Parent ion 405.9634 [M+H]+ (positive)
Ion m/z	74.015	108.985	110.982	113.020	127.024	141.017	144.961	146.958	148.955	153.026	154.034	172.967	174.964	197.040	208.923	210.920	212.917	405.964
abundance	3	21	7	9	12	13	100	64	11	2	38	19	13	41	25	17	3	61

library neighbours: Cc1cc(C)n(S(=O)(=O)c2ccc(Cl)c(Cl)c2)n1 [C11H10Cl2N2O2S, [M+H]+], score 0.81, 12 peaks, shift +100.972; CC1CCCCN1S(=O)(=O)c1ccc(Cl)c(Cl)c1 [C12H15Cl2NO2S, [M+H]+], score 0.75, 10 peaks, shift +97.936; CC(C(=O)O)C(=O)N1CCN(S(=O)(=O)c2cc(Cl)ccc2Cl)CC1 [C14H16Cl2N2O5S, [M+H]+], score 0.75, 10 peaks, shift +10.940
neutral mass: 404.9553
formula: C14H7Cl2F2N3O3S
precursor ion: C14H8Cl2F2N3O3S+
fragments: 208.923 C6H3Cl2O2S+; 113.020 C6H3F2+
rdbe: 11
smiles: O=S(=O)(Nc1nnc(-c2ccc(F)c(F)c2)o1)c1cc(Cl)cc(Cl)c1
name: 3,5-dichloro-N-[5-(3,4-difluorophenyl)-1,3,4-oxadiazol-2-yl]benzene-1-sulfonamide
instrument: Bruker timsTOF Pro 2
collision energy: 20/40/60 eV combined
ccs: 189.3
